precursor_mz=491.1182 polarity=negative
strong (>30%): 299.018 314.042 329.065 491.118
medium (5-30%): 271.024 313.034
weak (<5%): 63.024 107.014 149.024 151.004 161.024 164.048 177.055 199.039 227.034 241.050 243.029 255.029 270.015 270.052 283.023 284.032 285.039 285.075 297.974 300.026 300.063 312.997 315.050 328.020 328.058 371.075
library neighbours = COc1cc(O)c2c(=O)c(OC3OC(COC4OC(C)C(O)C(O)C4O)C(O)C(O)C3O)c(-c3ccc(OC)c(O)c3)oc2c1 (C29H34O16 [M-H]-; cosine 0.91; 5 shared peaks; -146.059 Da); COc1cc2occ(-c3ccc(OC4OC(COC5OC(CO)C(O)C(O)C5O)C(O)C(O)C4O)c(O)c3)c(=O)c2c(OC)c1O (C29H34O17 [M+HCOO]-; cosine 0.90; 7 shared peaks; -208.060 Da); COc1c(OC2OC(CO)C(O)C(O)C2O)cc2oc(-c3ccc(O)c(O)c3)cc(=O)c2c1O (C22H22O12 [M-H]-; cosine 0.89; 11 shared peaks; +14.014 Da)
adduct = [M-H]-
neutral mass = 492.1268
formula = C23H24O12
precursor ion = C23H23O12-
neutral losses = C6H10O5 (an anhydrohexose) to 329.065
np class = Shikimates and Phenylpropanoids / Flavonoids / Flavones
smiles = O(c1cc(O)cc2oc(-c3cc(OC)c(O)c(OC)c3)cc(=O)c12)C1OC(CO)C(O)C(O)C1O
name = Tricin 5-glucoside
instrument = Orbitrap ID-X
collision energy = NCE 20/45/60 merged
